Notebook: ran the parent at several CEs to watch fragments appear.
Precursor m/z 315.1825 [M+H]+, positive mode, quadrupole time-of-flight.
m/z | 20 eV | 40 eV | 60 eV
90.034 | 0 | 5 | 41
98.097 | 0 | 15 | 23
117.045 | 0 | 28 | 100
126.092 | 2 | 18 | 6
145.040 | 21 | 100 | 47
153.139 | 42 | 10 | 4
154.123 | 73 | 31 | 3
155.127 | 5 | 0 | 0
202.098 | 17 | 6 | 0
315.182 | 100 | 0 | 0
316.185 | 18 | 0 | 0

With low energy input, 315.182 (C17H23N4O2+) is the prominent product ion; with high energy input, 117.045 (C7H5N2+) is.
- Fragment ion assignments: 202.098 C11H12N3O+; 154.123 C9H16NO+; 153.139 C9H17N2+; 145.040 C8H5N2O+; 126.092 C7H12NO+; 117.045 C7H5N2+; 98.097 C6H12N+
- Identify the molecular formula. C17H22N4O2
- Report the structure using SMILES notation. O=C(NCCCN1CCCCCC1=O)c1cccc2[nH]ncc12
